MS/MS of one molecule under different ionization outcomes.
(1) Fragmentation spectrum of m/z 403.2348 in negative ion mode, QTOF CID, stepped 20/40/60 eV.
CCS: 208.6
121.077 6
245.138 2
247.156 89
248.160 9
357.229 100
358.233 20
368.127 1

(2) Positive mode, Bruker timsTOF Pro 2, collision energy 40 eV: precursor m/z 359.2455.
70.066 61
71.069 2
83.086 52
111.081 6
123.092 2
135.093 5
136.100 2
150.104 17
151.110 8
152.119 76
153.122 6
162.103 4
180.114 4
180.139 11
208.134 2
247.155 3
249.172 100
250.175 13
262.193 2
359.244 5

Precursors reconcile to 358.2366 from 403.2348 as [M+HCOO]-, 358.2382 from 359.2455 as [M+H]+.
Formula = C20H30N4O2
Fragments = from the [M+H]+ precursor, 249.172 C13H21N4O+, 152.119 C8H14N3+, 150.104 C8H12N3+, 83.086 C6H11+, 70.066 C4H8N+
Smiles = CN(C)c1cc(CNC(=O)C2CCCN2C(=O)C2CCCCC2)ccn1
Name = 1-cyclohexanecarbonyl-N-{[2-(dimethylamino)pyridin-4-yl]methyl}pyrrolidine-2-carboxamide
